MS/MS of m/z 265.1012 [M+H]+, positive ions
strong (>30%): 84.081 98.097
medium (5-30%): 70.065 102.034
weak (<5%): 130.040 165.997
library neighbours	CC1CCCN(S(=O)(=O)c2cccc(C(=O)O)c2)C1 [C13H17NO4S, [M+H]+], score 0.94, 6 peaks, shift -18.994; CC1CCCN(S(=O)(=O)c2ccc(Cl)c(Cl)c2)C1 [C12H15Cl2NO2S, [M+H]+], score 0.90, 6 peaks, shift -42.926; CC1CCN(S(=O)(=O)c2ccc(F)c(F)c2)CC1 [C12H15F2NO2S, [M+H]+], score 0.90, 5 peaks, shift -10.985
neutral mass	264.0932
formula	C13H16N2O2S
fragments	102.034 C7H4N+, 98.097 C6H12N+, 84.081 C5H10N+
diagnostic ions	84.081 = tetrahydropyridinium (piperidine type)
smiles	CC1CCCN(S(=O)(=O)c2cccc(C#N)c2)C1
instrument	Bruker timsTOF Pro 2
collision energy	40 eV
ccs	159.7
